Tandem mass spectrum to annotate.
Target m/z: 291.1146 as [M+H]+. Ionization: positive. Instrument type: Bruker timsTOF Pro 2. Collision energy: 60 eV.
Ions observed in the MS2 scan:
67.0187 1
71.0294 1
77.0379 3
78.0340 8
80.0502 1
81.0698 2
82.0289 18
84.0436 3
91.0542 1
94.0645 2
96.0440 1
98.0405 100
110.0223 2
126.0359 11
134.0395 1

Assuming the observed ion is [M+H]+, M is 291.1146 - 1.0073 = 290.1073 Da.
Of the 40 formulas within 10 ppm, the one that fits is C15H15FN2O3 (+2.3 ppm, RDBE 9).
Assign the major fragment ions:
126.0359 C6H5FNO+, loss of C9H11NO2
98.0405 C5H5FN+, loss of C10H11NO3
84.0436 C4H6NO+, loss of C11H10FNO2
82.0289 C4H4NO+, loss of C11H12FNO2
77.0379 C6H5+, loss of C9H11FN2O3; phenyl
Fragments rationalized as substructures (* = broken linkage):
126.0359 *Nc1ccc(F)cc1O*
84.0436 *c1cc(C)no1
82.0289 *c1cc(C)no1
All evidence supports C15H15FN2O3 with the connectivity Cc1cc(C(=O)Nc2ccc(F)cc2OCC2CC2)on1.
